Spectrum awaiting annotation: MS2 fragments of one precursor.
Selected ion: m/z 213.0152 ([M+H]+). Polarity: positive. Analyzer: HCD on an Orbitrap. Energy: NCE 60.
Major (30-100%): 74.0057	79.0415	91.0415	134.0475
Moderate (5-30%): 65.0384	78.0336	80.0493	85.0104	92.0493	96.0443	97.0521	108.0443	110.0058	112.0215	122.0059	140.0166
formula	C8H8N2OS2
smiles	CSC1=N[S+]([O-])c2ccccc2N1
